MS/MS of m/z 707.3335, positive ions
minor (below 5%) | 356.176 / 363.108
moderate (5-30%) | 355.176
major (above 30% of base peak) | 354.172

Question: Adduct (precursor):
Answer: [2M+H]+
Question: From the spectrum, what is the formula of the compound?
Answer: C21H23NO4
Question: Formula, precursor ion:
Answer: C42H47N2O8+
Question: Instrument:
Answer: Bruker timsTOF Pro 2
Question: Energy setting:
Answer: 20 eV
Question: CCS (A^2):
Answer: 274.3
